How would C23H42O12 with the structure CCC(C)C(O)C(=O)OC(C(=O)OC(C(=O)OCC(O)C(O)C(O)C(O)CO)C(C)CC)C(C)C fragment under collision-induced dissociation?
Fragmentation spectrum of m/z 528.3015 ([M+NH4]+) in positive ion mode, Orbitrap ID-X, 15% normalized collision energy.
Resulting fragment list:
Peak: 475.2537 / 100 (C23H39O10+), Peak: 329.1963 / 49 (C17H29O6+), Peak: 215.1281 / 43 (C11H19O4+), Peak: 379.1967 / 36 (C17H31O9+), Peak: 361.1859 / 31 (C17H29O8+), Peak: 493.2642 / 20 (C23H41O11+)
Peak: 159.1379 / 16 (C9H19O2+), Peak: 393.2124 / 15 (C18H33O9+), Peak: 229.1437 / 12 (C12H21O4+), Peak: 165.0759 / 11 (C6H13O5+), Peak: 375.2018 / 10 (C18H31O8+), Peak: 261.1331 / 10 (C12H21O6+)
Peak: 279.1442 / 8 (C12H23O7+), Peak: 397.2071 / 7 (C17H33O10+), Peak: 173.1536 / 6 (C10H21O2+), Peak: 129.0545 / 6 (C6H9O3+), Peak: 233.1388 / 5 (C11H21O5+), Peak: 511.2739 / 5 (C23H43O12+)
Peak: 247.1178 / 4 (C11H19O6+), Peak: 147.0651 / 4 (C6H11O4+)
